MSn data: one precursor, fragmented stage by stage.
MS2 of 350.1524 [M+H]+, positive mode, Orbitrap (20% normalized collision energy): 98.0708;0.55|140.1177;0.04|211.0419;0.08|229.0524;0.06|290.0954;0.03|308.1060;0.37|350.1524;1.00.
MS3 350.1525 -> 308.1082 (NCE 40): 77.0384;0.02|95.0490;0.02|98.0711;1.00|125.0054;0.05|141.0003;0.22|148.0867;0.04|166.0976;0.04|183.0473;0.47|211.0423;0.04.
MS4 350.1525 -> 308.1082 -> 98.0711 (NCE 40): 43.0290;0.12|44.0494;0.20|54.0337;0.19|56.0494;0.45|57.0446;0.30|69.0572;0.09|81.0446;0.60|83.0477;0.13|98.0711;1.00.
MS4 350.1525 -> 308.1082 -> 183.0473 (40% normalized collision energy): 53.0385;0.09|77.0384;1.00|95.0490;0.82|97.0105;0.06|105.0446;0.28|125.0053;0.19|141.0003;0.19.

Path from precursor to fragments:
C17H24N3O3S+ -(C3H6)-> C14H18N3O3S+ -(C10H10O3S)-> C4H8N3+
C17H24N3O3S+ -(C3H6)-> C14H18N3O3S+ -(C5H7N3O)-> C9H11O2S+
Molecular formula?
C17H23N3O3S
Top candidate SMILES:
Cc1cc(NC(=O)CCCS(=O)(=O)c2ccccc2)n(C(C)C)n1
